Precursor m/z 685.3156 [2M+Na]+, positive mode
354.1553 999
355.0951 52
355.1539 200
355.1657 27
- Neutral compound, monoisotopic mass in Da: 331.1644
- State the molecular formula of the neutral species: C16H21N5O3
- Instrument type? Bruker timsTOF Pro 2
- Which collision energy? stepped 20/40/60 eV
- CCS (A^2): 271.0
